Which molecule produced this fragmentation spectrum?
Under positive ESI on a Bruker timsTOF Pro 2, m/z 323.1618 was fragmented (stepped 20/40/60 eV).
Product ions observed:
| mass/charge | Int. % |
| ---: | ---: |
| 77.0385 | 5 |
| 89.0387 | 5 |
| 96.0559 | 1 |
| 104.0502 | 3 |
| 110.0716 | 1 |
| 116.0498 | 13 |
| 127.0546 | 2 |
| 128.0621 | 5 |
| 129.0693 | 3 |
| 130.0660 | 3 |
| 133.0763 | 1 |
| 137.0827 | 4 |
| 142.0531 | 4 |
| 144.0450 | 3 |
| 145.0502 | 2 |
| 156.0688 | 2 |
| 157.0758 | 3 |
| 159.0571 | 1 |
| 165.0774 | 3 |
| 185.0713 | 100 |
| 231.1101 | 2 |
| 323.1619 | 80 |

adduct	[M+H]+
formula	C17H18N6O
smiles	Cc1nn(-c2ccccc2)cc1C(=O)N1CCn2c(C)nnc2C1
